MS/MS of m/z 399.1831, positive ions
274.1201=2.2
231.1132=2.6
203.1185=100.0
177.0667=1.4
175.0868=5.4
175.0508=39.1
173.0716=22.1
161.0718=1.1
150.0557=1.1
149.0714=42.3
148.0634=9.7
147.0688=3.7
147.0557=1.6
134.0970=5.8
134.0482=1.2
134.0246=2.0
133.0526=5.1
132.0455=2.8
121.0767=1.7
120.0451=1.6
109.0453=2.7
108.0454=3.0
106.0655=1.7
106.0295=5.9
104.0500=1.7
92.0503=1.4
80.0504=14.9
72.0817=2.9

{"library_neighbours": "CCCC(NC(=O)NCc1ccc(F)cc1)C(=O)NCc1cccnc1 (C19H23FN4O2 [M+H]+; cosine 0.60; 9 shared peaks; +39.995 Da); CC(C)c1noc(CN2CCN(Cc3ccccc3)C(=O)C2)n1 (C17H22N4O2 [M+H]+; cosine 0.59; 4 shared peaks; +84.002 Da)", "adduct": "[M+H]+", "neutral_mass": "398.1754", "candidate_formulas": "C15H31ClN4O4S (+0.9 ppm), C21H23FN4O3 (+1.0 ppm), C21H28F2O3S (+7.8 ppm); 103 CHNOPSFCl formulas within 10 ppm", "formula": "C21H23FN4O3", "diagnostic_ions": "109.0453 = fluorobenzyl", "smiles": "CCCC(NC(=O)NCc1ccc(F)cc1)C(=O)Nc1ccc2nc(C)oc2c1", "instrument": "Bruker timsTOF Pro 2", "collision_energy": "60 eV", "ccs": "196.7"}
